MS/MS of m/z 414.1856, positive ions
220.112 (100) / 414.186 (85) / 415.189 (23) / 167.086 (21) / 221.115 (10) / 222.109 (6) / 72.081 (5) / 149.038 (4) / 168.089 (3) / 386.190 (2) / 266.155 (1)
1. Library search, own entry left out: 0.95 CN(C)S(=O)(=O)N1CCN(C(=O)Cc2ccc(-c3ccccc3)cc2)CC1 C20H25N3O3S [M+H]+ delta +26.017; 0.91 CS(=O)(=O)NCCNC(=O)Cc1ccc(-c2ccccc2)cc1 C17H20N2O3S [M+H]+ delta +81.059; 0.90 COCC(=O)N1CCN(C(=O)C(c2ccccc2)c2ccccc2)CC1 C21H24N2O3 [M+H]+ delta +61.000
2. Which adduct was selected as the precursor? [M+H]+
3. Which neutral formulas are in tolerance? C21H32ClNO3S (-2.0 ppm), C22H27N3O3S (+2.4 ppm), C18H31F3NO2PS (+4.4 ppm), C14H26ClF2N7O3 (+7.1 ppm); 112 CHNOPSFCl formulas within 10 ppm
4. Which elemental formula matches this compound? C22H27N3O3S
5. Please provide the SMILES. O=C(Cc1ccc(-c2ccccc2)cc1)N1CCN(S(=O)(=O)N2CCCC2)CC1
6. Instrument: Bruker timsTOF Pro 2
7. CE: 20 eV
8. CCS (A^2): 205.1
